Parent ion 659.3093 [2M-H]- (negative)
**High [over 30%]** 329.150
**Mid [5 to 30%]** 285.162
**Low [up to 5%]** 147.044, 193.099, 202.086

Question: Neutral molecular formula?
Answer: C18H22N2O4
Question: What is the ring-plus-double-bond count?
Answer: 9
Question: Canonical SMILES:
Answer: O=C(NC(Cc1ccccc1)C(=O)O)C1CC(=O)N(CC2CC2)C1
Question: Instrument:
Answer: Bruker timsTOF Pro 2
Question: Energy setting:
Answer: 40 eV
Question: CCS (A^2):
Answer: 252.3
